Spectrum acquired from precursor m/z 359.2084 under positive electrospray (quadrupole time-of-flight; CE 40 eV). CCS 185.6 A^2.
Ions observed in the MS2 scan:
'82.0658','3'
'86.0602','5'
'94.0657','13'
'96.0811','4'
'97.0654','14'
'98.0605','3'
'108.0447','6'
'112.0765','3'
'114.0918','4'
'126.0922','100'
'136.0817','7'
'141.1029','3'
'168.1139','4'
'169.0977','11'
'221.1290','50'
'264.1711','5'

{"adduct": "[M+H]+", "formula": "C19H26N4O3", "smiles": "COC1CC(COc2cccnc2)N(Cc2nc(C3CCCC3)no2)C1"}
